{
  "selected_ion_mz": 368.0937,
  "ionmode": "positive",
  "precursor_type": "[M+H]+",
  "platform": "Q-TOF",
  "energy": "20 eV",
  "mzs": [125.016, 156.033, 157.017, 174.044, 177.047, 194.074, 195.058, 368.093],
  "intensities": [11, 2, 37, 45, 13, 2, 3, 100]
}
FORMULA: C17H19Cl2N3O2
SMILES: Cc1c(Cl)c(C(=O)NC2(Cc3ccc(Cl)cc3)CCOC2)nn1C
